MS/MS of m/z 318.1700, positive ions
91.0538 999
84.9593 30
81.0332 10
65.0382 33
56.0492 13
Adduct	[M+H]+
Formula	C18H23NO4
Diagnostic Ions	91.0538 = benzyl/tropylium
Smiles	O=C(O)C1CC(C2CCN(C(=O)OCc3ccccc3)CC2)C1
Instrument	Orbitrap ID-X
Collision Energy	NCE 60
